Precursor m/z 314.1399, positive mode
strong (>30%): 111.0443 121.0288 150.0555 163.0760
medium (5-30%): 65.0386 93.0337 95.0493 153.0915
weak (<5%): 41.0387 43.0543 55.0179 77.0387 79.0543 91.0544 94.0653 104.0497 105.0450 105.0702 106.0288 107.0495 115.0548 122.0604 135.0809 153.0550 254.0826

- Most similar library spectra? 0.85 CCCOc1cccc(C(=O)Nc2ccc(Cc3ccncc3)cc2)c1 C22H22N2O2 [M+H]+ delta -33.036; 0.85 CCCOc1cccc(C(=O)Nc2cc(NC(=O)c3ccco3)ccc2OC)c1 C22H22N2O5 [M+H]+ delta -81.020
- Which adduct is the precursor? [M+H]+
- Give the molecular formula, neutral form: C18H19NO4
- Fragment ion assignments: 163.0760 C10H11O2+, 150.0555 C8H8NO2+, 121.0288 C7H5O2+, 95.0493 C6H7O+, 65.0386 C5H5+
- Output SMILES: C1COc2cc(NC(=O)c3cccc(OCCC)c3)ccc2O1
- MS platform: Orbitrap ID-X
- Energy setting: NCE 60%
